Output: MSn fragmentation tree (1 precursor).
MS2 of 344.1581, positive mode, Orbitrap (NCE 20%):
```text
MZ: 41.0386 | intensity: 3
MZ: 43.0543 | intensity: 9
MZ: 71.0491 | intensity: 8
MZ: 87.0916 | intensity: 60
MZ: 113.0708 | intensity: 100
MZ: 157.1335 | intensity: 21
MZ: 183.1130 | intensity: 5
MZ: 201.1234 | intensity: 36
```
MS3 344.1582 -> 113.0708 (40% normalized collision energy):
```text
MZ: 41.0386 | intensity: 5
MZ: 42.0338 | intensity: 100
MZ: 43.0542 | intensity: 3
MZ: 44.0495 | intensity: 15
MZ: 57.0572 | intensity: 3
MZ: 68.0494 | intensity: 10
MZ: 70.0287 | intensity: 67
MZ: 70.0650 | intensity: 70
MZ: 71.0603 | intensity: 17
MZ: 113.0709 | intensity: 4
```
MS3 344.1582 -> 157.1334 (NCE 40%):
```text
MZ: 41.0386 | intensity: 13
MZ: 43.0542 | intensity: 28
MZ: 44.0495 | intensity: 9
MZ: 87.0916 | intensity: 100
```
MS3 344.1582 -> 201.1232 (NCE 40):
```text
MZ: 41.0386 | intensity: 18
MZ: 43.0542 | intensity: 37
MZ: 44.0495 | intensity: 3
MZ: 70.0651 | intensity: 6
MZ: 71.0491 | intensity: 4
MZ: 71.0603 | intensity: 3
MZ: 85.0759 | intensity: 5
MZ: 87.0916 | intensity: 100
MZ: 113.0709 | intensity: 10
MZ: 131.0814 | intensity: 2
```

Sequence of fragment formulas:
C16H21F3N3O2+ -(C11H12F3NO)-> C5H9N2O+
C16H21F3N3O2+ -(C8H4F3NO)-> C8H17N2O+
{"adduct": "[M+H]+", "formula": "C16H20F3N3O2", "smiles": "CC(C)C(=O)N1CCN(C(=O)Nc2ccccc2C(F)(F)F)CC1"}
